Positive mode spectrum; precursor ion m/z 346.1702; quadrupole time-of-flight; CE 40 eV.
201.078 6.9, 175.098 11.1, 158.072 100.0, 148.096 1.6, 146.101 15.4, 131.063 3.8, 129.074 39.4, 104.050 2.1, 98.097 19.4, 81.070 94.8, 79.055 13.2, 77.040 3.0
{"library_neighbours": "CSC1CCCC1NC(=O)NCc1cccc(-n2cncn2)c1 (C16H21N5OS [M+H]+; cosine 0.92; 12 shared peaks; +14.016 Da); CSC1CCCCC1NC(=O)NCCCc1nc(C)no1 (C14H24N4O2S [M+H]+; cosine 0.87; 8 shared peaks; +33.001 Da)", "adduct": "[M+H]+", "formula": "C17H23N5OS", "precursor_ion": "C17H24N5OS+", "fragments": "158.072 C9H8N3+; 146.101 C7H16NS+; 129.074 C7H13S+; 98.097 C6H12N+; 81.070 C6H9+", "groups": "urea; thioether; benzene ring", "smiles": "CSC1CCCCC1NC(=O)NCc1cccc(-n2cncn2)c1", "name": "3-[2-(methylsulfanyl)cyclohexyl]-1-{[3-(1H-1,2,4-triazol-1-yl)phenyl]methyl}urea"}
